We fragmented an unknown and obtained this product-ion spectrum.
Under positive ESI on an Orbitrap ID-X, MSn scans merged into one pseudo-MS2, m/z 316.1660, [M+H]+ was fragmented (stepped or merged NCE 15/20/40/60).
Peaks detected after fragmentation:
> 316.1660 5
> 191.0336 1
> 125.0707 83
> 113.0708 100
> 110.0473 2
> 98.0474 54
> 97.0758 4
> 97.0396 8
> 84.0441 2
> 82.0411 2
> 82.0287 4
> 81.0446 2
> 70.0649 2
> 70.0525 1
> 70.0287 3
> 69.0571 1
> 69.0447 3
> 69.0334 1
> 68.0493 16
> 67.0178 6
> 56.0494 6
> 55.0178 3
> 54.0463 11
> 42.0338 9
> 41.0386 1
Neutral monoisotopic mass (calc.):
315.1583
Write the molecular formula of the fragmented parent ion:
C17H22N3O3+
What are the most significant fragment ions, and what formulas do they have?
125.0707 C6H9N2O+; 113.0708 C5H9N2O+; 98.0474 C4H6N2O+
Ion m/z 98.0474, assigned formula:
C4H6N2O+
Anyone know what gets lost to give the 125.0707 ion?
C11H13NO2
From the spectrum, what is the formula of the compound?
C17H21N3O3
In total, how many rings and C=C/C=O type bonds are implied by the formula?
9
What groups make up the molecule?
amide; alcohol; methoxy; benzene ring; pyrazole
Translate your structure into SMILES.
C1C(O)CC1(C(=O)NCc1cn(C)nc1OC)c1ccccc1
